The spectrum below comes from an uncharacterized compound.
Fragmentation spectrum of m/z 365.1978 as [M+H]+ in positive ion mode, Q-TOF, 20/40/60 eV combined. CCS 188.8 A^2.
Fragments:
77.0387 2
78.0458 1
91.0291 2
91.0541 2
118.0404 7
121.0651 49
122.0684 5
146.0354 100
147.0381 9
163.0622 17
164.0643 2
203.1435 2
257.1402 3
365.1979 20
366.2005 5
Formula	C21H24N4O2
Smiles	COc1ccc(C2(CNC(=O)c3cnn4cccnc34)CCCCC2)cc1
